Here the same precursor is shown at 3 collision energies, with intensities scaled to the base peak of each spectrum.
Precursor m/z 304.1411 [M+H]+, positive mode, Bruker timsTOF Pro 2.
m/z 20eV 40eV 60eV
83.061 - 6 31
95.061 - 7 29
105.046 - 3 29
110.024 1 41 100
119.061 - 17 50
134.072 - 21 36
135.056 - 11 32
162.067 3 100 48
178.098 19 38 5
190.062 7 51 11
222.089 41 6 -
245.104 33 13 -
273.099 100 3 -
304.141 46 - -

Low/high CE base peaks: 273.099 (C13H13N4O3+) / 110.024 (C5H4NO2+).
Which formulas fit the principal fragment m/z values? 273.099 C13H13N4O3+; 245.104 C12H13N4O2+; 222.089 C10H12N3O3+; 190.062 C9H8N3O2+; 178.098 C9H12N3O+; 162.067 C8H8N3O+; 135.056 C7H7N2O+; 134.072 C7H8N3+
Which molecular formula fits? C14H17N5O3
Structure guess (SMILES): Cc1cc(C(=O)NC2CC(=O)N(C)C2c2ccnn2C)no1
